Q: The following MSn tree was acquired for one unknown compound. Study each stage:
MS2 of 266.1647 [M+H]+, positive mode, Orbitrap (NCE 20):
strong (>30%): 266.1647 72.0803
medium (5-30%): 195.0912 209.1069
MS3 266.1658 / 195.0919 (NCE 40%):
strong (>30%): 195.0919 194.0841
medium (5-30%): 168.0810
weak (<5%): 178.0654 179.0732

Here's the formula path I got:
C17H20N3+, minus C4H9N gives C13H11N2+
Deduce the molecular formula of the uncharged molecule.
C17H19N3
Chemical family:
Organoheterocyclic compounds > Piperazinoazepines
What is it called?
mirtazapine
Translate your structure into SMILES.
CN1CCN2c3ncccc3Cc3ccccc3C2C1
